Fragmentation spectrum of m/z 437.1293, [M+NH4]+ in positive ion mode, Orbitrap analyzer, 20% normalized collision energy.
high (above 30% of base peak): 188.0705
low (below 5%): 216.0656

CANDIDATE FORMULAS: C19H18FN3O5S (+0.8 ppm), C11H18Cl2F3N9O (-2.1 ppm), C14H28Cl2N3O3PS (-2.7 ppm), C12H22ClN3O11 (+2.8 ppm); 108 CHNOPSFCl formulas within 5 ppm
FORMULA: C19H18FN3O5S
FRAGMENTS: 216.0656 C12H10NO3+, 188.0705 C11H10NO2+
RDBE: 12
SMILES: Cc1ccc2c(c1)C(=O)N(C(C)C(=O)Nc1ccc(F)c(NS(C)(=O)=O)c1)C2=O
